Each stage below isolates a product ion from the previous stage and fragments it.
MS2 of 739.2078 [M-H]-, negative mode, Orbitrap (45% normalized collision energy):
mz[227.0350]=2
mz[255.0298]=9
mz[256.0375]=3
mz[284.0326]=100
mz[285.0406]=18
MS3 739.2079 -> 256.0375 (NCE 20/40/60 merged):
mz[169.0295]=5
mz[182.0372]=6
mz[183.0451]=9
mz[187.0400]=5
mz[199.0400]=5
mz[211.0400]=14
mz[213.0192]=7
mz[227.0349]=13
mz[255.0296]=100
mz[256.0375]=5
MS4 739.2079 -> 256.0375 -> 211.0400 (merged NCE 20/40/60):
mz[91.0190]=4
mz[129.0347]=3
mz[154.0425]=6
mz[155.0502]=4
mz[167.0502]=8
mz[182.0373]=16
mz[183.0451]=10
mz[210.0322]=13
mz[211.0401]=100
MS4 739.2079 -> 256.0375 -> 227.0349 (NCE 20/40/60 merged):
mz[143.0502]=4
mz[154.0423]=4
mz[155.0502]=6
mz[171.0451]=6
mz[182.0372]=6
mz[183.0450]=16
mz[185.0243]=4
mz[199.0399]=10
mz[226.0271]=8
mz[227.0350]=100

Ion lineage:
C33H39O19- -(C19H31O14)-> C14H8O5- -(CHO2)-> C13H7O3-
C33H39O19- -(C19H31O14)-> C14H8O5- -(CHO)-> C13H7O4-
formula	C33H40O19
np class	Shikimates and Phenylpropanoids / Flavonoids
smiles	CC1OC(OCC2OC(Oc3c(-c4ccc(O)cc4)oc4cc(O)cc(O)c4c3=O)C(OC3OC(C)C(O)C(O)C3O)C(O)C2O)C(O)C(O)C1O
name	Clitorin
reported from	Lysimachia nummularia, Lysimachia fortunei, Lysimachia christinae and 11 more
